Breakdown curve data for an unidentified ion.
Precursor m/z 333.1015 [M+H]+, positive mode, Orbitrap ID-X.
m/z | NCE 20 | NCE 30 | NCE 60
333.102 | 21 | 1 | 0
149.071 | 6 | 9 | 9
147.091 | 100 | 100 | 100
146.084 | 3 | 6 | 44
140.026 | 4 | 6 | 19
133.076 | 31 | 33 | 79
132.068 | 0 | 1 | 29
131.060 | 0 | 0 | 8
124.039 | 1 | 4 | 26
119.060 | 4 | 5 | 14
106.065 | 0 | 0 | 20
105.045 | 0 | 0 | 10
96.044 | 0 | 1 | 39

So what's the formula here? C15H16N4O3S. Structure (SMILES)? CN1c2ccccc2N(CCNC(=O)c2ccccn2)S1(=O)=O.
